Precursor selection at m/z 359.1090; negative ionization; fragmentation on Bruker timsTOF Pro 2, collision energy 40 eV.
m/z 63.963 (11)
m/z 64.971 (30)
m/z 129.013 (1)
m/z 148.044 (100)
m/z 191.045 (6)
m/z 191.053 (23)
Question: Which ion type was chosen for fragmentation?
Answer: [M+HCOO]-
Question: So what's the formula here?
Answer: C14H19FN2O3S
Question: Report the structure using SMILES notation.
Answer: O=C(NCCc1cccc(F)c1)NCC1CCS(=O)(=O)C1
Question: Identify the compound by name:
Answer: 3-[(1,1-dioxo-1lambda6-thiolan-3-yl)methyl]-1-[2-(3-fluorophenyl)ethyl]urea
